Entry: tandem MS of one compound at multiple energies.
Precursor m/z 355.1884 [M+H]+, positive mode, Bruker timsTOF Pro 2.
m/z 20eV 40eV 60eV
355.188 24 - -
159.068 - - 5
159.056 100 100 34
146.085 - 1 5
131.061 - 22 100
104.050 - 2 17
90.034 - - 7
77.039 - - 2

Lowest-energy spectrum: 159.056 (C9H7N2O+) on top. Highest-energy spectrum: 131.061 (C8H7N2+) on top.
fragments: 159.056 C9H7N2O+; 131.061 C8H7N2+
formula: C18H22N6O2
smiles: Cc1nc2cc(C(=O)N3CCC(c4nc(N(C)C)no4)CC3)ccc2[nH]1
name: N,N-dimethyl-5-[1-(2-methyl-1H-1,3-benzodiazole-5-carbonyl)piperidin-4-yl]-1,2,4-oxadiazol-3-amine
